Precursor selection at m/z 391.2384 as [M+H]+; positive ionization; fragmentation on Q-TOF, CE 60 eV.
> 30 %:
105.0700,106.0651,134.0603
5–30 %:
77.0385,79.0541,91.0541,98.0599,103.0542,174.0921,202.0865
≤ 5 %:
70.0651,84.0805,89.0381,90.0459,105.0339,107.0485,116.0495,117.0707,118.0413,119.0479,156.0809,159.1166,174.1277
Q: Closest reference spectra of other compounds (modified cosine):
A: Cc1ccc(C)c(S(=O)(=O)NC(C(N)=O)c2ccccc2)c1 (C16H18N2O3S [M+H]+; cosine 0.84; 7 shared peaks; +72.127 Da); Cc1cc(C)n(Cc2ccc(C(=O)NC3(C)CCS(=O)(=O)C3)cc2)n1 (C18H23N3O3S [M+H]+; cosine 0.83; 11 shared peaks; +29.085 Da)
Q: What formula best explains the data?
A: C25H30N2O2
Q: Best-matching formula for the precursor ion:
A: C25H31N2O2+
Q: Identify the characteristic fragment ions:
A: 91.0541 = benzyl/tropylium; 77.0385 = phenyl; 70.0651 = pyrrolinium (proline/pyrrolidine immonium)
Q: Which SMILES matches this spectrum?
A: CC(c1ccccc1)N(C(=O)c1ccc(CN2CCCC2=O)cc1)C1CCCC1
